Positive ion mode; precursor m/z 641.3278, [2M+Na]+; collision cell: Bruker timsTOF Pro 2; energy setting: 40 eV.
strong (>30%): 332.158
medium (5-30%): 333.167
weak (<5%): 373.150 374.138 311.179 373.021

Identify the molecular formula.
C15H23N3O4
Total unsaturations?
6
